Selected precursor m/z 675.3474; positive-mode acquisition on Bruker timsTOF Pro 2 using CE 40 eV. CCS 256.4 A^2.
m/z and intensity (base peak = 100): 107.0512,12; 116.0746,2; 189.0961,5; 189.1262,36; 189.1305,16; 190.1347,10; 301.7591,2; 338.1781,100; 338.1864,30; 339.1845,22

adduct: [2M+H]+
formula: C18H27NO3S
fragments: 338.1781 C18H28NO3S+, 190.1347 C13H18O+, 189.1262 C13H17O+, 107.0512 C4H11OS+
groups: sulfone, secondary amine, benzene ring
smiles: O=S1(=O)CCCC(NCc2cccc(OC3CCCCC3)c2)C1
